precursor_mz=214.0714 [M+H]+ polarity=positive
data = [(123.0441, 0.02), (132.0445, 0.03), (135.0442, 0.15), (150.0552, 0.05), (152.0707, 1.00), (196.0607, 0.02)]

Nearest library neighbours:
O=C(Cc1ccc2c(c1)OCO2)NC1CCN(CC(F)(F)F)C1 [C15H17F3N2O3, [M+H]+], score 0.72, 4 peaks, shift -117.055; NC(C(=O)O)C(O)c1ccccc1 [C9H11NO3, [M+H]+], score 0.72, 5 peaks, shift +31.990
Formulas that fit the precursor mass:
C5H7F4N5 (+1.7 ppm), C9H11NO5 (+1.9 ppm), C10H7N5O (-4.4 ppm); 6 CHNOPSFCl formulas within 5 ppm
Suggest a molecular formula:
C9H11NO5
Major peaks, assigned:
152.0707 C8H10NO2+, 150.0552 C8H8NO2+, 135.0442 C8H7O2+, 132.0445 C8H6NO+
m/z 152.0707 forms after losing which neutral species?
CH2O3
Name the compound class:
Amino acids, peptides, and analogues
Substructure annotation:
carboxylic acid, phenol, alcohol, primary amine, benzene ring
Compound:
droxidopa
Write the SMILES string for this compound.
Oc1ccc(C(O)C(N)C(=O)O)cc1O
Instrument:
Orbitrap ID-X
Energy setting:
20% (normalized)
